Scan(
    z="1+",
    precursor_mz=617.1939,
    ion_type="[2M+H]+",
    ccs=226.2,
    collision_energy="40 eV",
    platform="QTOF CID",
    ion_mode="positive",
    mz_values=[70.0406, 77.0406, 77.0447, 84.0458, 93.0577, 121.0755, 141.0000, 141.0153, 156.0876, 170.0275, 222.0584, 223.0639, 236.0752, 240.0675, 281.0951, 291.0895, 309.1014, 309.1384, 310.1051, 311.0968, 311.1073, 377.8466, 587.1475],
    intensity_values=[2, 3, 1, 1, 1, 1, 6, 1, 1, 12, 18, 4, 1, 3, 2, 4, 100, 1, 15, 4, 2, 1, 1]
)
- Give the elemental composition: C13H16N4O3S
- SMILES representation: O=S(=O)(c1ccccc1)N1CCC(O)(Cn2ccnn2)C1
- Compound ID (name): 1-(benzenesulfonyl)-3-[(1H-1,2,3-triazol-1-yl)methyl]pyrrolidin-3-ol
